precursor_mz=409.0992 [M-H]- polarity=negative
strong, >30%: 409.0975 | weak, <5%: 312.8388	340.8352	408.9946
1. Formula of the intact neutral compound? C22H20Cl2N4
2. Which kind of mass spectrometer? Orbitrap ID-X
3. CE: NCE 20
